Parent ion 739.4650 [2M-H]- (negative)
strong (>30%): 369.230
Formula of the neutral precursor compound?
C21H30N4O2
Which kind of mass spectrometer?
Bruker timsTOF Pro 2
Which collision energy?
20 eV
CCS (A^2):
274.3
